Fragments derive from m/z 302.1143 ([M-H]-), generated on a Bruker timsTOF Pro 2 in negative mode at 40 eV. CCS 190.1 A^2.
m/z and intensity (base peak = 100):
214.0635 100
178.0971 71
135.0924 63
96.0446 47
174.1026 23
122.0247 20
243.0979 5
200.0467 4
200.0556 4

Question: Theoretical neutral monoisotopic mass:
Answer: 303.1219
Question: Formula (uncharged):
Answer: C15H17N3O4
Question: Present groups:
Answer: carboxylic acid, amide, furan, pyrimidine
Question: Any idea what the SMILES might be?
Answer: Cc1ncc(C(=O)NCc2ccc(C(=O)O)o2)c(C(C)C)n1
Question: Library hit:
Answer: 5-({[2-methyl-4-(propan-2-yl)pyrimidin-5-yl]formamido}methyl)furan-2-carboxylic acid
